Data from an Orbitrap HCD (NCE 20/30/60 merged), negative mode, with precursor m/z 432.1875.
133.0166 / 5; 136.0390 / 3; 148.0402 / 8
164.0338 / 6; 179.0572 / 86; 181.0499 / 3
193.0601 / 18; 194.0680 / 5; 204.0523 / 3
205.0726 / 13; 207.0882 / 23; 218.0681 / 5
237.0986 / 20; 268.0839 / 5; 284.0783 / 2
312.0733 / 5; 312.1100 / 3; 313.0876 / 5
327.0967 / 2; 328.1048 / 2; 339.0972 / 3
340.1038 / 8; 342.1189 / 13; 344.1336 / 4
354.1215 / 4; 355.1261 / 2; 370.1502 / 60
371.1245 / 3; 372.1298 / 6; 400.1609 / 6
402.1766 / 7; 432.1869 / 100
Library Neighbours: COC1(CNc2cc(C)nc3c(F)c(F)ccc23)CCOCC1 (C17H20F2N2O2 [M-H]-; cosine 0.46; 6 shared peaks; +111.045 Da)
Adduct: [M-H]-
Formula: C20H27N5O6
Fragments: 370.1502 C18H20N5O4-, 207.0882 C9H11N4O2-, 179.0572 C7H7N4O2-
Smiles: COCCn1c(NC(CO)c2ccc(OC)c(OC)c2)nc2c1c(=O)n(C)c(=O)n2C
Name: Sdz mks 492
